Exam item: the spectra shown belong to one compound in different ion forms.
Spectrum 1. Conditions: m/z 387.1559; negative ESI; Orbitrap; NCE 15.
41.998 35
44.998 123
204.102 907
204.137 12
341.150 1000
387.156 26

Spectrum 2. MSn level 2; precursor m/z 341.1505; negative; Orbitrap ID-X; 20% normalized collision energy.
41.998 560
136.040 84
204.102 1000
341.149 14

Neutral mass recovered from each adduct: 342.1577 from 387.1559 as [M+HCOO]-, 342.1578 from 341.1505 as [M-H]-.
Formula: C19H22N2O4. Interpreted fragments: from the [M-H]- precursor, 204.102 C12H14NO2-, 136.040 C7H6NO2-, 41.998 CNO-. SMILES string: CC(O)(CCc1ccccc1)CNC(=O)Nc1ccc2c(c1)OCO2.
